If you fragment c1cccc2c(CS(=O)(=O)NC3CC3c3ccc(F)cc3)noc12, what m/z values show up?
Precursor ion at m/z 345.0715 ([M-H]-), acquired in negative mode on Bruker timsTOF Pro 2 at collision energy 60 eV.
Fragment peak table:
productMz <- c(63.9628, 90.0356, 93.0350, 117.0331, 118.0297, 132.0445, 133.0452, 161.0522)
i <- c(76, 155, 280, 66, 999, 70, 226, 72)
label <- c("O2S-", NA, NA, "C8H5O-", "C7H4NO-", "C8H6NO-", "C9H6F-", NA)
